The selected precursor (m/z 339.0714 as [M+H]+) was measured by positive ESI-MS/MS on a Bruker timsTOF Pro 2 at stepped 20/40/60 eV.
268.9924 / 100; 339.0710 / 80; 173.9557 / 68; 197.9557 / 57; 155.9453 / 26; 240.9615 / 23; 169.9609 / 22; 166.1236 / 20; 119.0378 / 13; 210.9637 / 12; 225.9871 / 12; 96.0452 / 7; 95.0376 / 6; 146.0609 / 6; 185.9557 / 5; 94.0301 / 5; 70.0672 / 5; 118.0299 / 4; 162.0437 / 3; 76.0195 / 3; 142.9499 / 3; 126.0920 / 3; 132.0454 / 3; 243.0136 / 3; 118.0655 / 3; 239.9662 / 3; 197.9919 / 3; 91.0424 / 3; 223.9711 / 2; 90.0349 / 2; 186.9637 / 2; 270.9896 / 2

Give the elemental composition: C15H19BrN2O2. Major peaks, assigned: 268.9924 C10H10BrN2O2+, 240.9615 C8H6BrN2O2+, 197.9557 C7H5BrNO+, 173.9557 C5H5BrNO+, 169.9609 C6H5BrN+, 166.1236 C10H16NO+, 155.9453 C5H3BrN+, 119.0378 C7H5NO+. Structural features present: amide; pyridine; pyrrolidine; aryl bromide. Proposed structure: CC(C(=O)N1CCC(Oc2cncc(Br)c2)C1)C1CC1.
